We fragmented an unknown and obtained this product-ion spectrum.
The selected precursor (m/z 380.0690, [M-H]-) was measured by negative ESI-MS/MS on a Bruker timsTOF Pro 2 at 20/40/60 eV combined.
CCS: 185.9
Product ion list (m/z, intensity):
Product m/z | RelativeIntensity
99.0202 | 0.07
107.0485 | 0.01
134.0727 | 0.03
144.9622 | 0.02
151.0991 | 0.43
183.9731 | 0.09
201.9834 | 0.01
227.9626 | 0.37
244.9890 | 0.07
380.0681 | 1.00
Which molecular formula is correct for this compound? C16H17Cl2N5O2. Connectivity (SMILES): O=C(NCC(=O)N1CCCCC1c1nc[nH]n1)c1ccc(Cl)c(Cl)c1.
